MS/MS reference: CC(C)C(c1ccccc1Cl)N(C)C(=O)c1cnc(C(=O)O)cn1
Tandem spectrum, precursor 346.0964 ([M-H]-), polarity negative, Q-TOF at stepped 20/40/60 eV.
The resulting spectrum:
abundant (over 30%) | 302.106
less abundant (5 to 30%) | 120.021, 135.044, 346.096
